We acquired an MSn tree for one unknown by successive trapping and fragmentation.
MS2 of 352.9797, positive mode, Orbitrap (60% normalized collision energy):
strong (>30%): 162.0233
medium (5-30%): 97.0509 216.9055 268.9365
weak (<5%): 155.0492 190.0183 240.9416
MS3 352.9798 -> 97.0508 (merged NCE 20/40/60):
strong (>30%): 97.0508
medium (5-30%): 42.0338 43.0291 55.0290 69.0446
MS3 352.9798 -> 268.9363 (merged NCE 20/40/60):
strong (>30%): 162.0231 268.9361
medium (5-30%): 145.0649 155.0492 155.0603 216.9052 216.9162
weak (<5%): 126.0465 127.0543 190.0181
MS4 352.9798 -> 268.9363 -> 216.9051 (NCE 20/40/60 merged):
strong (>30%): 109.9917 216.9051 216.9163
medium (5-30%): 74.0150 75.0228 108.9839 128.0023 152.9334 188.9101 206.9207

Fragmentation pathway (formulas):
C13H11BrClN4O+ -(C10H6BrClO)-> C3H5N4+
C13H11BrClN4O+ -(C2H4N4)-> C11H7BrClO+ -(C4H4)-> C7H3BrClO+
1. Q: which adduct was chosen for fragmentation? [M+H]+
2. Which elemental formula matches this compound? C13H10BrClN4O
3. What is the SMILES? Clc1cc(Br)ccc1-c1ccc(CNc2ncn[nH]2)o1
